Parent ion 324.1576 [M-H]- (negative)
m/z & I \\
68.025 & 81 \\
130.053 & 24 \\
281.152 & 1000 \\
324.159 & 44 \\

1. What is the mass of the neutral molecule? 325.1651
2. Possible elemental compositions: C8H20F5N7O (-0.2 ppm), C16H19N7O (-0.7 ppm), C11H19F4N7 (+3.3 ppm), C13H25F2N3O2S (+4.1 ppm); 31 CHNOPSFCl formulas within 10 ppm
3. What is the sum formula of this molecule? C16H19N7O
4. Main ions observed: 281.152 C15H17N6-; 68.025 C2H2N3-
5. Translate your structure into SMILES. NC(=O)c1ncn(C2CCCN(Cc3cccc4cn[nH]c34)C2)n1
6. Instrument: Bruker timsTOF Pro 2
7. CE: 20/40/60 eV combined
8. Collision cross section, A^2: 172.4
